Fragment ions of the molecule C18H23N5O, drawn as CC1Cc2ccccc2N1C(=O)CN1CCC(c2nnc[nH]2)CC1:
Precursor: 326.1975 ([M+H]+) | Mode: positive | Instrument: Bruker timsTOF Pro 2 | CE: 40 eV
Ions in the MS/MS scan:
#m/z,Height,ion
165.114,1.000,C8H13N4+
122.072,0.652,C6H8N3+
96.081,0.125,C6H10N+
